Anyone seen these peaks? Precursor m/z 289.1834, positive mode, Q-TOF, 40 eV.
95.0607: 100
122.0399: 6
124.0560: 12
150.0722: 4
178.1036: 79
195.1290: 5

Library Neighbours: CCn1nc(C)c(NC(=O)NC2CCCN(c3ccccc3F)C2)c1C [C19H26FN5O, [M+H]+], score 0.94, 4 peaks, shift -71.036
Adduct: [M+H]+
Formula: C16H21FN4
Fragments: 195.1290 C11H16FN2+, 178.1036 C11H13FN+, 124.0560 C7H7FN+, 122.0399 C7H5FN+, 95.0607 C5H7N2+
Rdbe: 8
Smiles: Cc1n[nH]cc1CNC1CCN(c2ccc(F)cc2)CC1
